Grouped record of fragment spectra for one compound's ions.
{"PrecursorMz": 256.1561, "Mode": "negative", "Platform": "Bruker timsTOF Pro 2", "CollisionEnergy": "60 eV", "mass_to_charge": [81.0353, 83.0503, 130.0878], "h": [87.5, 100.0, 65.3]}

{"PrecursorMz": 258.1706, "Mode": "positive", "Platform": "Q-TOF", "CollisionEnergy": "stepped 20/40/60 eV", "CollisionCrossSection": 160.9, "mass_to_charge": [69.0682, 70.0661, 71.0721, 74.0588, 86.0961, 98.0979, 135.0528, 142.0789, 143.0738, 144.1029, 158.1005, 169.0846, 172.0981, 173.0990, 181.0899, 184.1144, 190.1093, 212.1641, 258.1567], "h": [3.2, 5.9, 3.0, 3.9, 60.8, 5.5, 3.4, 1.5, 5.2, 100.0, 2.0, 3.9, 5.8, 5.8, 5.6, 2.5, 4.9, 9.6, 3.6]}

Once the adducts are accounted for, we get 257.1634 from 256.1561 as [M-H]-, 257.1633 from 258.1706 as [M+H]+.
- Which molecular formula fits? C13H23NO4
- Main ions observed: from the [M+H]+ precursor, 212.1641 C12H22NO2+; 172.0981 C8H14NO3+; 144.1029 C7H14NO2+; 86.0961 C5H12N+; 70.0661 C4H8N+
- Name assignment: (2S)-2-[2-(cyclopentyloxy)acetamido]-3,3-dimethylbutanoic acid
- Elucidated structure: CC(C)(C)C(NC(=O)COC1CCCC1)C(=O)O
